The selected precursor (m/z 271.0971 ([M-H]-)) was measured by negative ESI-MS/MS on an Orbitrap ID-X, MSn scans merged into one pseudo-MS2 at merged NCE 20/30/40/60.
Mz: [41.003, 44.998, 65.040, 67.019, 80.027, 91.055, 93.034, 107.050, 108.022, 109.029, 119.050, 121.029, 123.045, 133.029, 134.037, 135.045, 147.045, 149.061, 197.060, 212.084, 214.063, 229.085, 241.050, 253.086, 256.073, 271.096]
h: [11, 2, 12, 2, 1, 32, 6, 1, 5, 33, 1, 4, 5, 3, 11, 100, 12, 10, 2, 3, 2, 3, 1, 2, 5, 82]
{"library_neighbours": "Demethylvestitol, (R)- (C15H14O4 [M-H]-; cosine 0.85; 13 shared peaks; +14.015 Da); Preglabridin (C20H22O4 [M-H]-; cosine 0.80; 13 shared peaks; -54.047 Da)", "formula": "C16H16O4", "class": "Isoflavonoids / O-methylated isoflavonoids", "np_class": "Shikimates and Phenylpropanoids; Isoflavonoids", "smiles": "COc1ccc(C2COc3cc(O)ccc3C2)c(O)c1", "name": "(-)-Vestitol", "reported_from": "Glycyrrhiza uralensis, Wisteria brachybotrys, Lotus japonicus, Hedysarum theinum, among others"}
